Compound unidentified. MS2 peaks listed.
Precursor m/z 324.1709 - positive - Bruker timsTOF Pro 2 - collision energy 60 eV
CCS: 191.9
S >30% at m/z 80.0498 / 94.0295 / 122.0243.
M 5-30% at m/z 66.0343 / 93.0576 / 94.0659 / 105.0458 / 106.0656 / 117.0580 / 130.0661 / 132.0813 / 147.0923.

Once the [M+H]+ adduct is accounted for, M = 324.1709 - 1.0073 = 323.1636 Da.
Elemental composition C19H21N3O2 (+0.8 ppm, RDBE 11), picked from 29 formulas within 10 ppm.
Subformula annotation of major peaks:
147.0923 C9H11N2+, loss of C10H11NO2
130.0661 C9H8N+, loss of C10H14N2O2
122.0243 C6H4NO2+, loss of C13H18N2
106.0656 C7H8N+, loss of C12H14N2O2
105.0458 C6H5N2+, loss of C13H17NO2
94.0659 C6H8N+, loss of C13H14N2O2
94.0295 C5H4NO+, loss of C14H18N2O
93.0576 C6H7N+, loss of C13H15N2O2
80.0498 C5H6N+, loss of C14H16N2O2
Answer: C19H21N3O2, O=C(c1ccnc(OC2CCC2)c1)N1CCCC1c1ccncc1
